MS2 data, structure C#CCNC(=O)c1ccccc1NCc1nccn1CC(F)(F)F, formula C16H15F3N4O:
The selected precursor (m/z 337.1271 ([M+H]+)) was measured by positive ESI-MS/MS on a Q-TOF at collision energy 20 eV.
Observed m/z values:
(132.045, 5)[C8H6NO+]  (151.048, 6)[C5H6F3N2+]  (163.049, 68)[C6H6F3N2+]  (187.087, 11)[C11H11N2O+]  (256.106, 7)[C12H13F3N3+]  (282.086, 100)[C13H11F3N3O+]  (337.127, 45)[C16H16F3N4O+]
CCS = 173.3
